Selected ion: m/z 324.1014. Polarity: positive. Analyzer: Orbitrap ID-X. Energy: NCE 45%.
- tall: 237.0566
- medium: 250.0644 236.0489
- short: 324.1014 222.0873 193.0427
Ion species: [M+H]+
From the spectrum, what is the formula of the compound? C14H17N3O4S
Identify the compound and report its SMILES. CCOC(=O)CSc1c(C)cnc2c1c(=O)n(C)c(=O)n2C
